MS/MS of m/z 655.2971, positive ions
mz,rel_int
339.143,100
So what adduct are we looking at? [2M+Na]+. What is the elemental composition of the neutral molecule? C16H20N4O3. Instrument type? Bruker timsTOF Pro 2. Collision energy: 20 eV. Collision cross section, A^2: 236.2.
